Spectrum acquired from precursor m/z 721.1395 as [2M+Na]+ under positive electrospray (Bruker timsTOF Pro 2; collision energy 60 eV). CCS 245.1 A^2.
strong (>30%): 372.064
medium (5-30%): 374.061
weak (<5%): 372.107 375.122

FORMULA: C15H13ClFN5O2
RDBE: 11
